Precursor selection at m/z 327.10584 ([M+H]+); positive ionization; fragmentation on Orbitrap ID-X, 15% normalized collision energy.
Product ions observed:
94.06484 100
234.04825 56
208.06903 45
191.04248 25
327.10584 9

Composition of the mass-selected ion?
C14H14F3N4O2+
Which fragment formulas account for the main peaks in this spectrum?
234.04825 C8H7F3N3O2+, 208.06903 C7H9F3N3O+, 94.06484 C6H8N+
What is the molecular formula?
C14H13F3N4O2
2D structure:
O=C(NCCn1nc(C(F)(F)F)ccc1=O)Nc1ccccc1
